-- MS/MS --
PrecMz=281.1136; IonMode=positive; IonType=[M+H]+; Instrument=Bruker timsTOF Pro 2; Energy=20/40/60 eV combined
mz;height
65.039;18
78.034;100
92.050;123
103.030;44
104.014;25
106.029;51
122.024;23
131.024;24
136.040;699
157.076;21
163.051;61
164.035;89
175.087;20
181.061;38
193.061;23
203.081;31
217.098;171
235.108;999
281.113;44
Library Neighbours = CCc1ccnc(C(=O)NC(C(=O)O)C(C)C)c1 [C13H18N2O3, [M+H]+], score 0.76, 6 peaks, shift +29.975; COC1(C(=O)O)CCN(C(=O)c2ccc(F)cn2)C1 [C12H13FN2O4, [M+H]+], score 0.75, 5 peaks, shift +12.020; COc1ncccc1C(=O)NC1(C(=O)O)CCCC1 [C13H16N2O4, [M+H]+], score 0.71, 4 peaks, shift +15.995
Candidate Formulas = C13H16N2O5 (+1.4 ppm), C16H15F3O (-4.2 ppm), C13H25ClS2 (-8.2 ppm), C13H17ClN4O (-9.9 ppm); 25 CHNOPSFCl formulas within 10 ppm
Formula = C13H16N2O5
Fragments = 235.108 C12H15N2O3+, 217.098 C12H13N2O2+, 136.040 C7H6NO2+, 92.050 C6H6N+, 78.034 C5H4N+
Smiles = CCCC(NC(=O)c1cccc(C(=O)OC)n1)C(=O)O
